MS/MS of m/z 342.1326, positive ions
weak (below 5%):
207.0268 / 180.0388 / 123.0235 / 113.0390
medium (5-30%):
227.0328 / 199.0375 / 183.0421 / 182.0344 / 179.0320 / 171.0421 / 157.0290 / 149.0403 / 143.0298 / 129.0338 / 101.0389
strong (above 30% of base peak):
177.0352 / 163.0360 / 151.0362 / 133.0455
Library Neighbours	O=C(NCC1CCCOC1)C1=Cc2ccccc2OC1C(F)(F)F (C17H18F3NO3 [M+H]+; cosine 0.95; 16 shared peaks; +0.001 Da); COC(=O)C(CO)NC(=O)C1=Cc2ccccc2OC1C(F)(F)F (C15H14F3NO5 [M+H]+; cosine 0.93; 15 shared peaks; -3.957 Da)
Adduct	[M+H]+
Candidate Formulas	C10H21FN5O5P (-3.3 ppm), C13H24ClNO7 (+3.5 ppm), C17H18F3NO3 (+4.2 ppm), C14H20ClF4N3 (-8.4 ppm); 59 CHNOPSFCl formulas within 10 ppm
Formula	C17H18F3NO3
Fragments	227.0328 C11H6F3O2+, 183.0421 C10H6F3+, 182.0344 C10H5F3+, 163.0360 C7H6F3O+, 157.0290 C10H5O2+
Smiles	CC(NC(=O)C1=Cc2ccccc2OC1C(F)(F)F)C1CCOC1
Instrument	Bruker timsTOF Pro 2
Collision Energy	60 eV
